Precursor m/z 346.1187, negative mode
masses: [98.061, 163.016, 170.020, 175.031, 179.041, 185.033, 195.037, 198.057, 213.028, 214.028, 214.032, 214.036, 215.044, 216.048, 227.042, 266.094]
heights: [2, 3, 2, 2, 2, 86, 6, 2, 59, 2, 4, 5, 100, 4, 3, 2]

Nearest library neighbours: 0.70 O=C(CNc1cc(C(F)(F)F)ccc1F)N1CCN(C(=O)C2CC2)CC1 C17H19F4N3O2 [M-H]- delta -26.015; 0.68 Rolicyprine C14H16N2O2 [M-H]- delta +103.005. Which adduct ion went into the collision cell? [M-H]-. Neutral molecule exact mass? 347.1257. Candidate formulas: C15H17F4N3O2 (+0.8 ppm), C13H14FN9O2 (+1.5 ppm), C18H19F2N3S (-2.3 ppm), C15H20F3N3OS (-5.6 ppm), C12H21F4N3O2S (-8.9 ppm); 72 CHNOPSFCl formulas within 10 ppm. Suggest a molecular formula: C15H17F4N3O2. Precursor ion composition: C15H16F4N3O2-. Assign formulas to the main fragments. 215.044 C9H6F3N2O-; 213.028 C9H4F3N2O-; 185.033 C8H4F3N2-. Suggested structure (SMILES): NC(=O)C1CCCN(C(=O)CNc2cc(C(F)(F)F)ccc2F)C1. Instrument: Bruker timsTOF Pro 2. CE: 40 eV. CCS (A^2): 172.9.
